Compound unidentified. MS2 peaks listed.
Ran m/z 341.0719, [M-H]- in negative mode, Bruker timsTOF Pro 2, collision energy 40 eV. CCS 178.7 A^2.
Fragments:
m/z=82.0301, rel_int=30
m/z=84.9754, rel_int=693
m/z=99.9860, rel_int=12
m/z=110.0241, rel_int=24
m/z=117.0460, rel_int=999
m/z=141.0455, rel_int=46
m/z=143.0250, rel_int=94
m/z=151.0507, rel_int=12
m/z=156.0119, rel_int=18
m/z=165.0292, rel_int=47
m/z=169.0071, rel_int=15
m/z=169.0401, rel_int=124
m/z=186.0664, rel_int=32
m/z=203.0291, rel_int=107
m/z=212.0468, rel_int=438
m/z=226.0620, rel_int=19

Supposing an [M-H]- ion, M works out to 341.0719 + 1.0073 = 342.0792 Da.
We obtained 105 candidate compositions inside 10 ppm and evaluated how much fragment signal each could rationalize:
C16H14N4O3S +1.5 ppm, 100%
C13H15FN4O4S -1.8 ppm, 100%
C15H16ClFN2O4 +2.7 ppm, 100%
Equal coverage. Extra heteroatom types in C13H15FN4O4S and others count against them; C16H14N4O3S stands (+1.5 ppm, RDBE 12).
Annotated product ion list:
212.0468 C11H6N3O2-, loss of C5H7NOS
203.0291 C10H7N2OS-, loss of C6H6N2O2
165.0292 C7H5N2O3-, loss of C9H8N2S
143.0250 C8H3N2O-, loss of C8H10N2O2S
141.0455 C9H5N2-, loss of C7H8N2O3S
117.0460 C7H5N2-, loss of C9H8N2O3S
84.9754 C3HOS-, loss of C13H12N4O2
Candidate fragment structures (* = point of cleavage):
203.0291 *SCC(*)C(=O)Nc1ccc(C#N)cc1
143.0250 *C(=O)Nc1ccc(C#N)cc1
117.0460 *Nc1ccc(C#N)cc1
Answer: N-(4-cyanophenyl)-3-(3-methyl-1,2-oxazole-5-carbonyl)-1,3-thiazolidine-4-carboxamide; C16H14N4O3S; Cc1cc(C(=O)N2CSCC2C(=O)Nc2ccc(C#N)cc2)on1
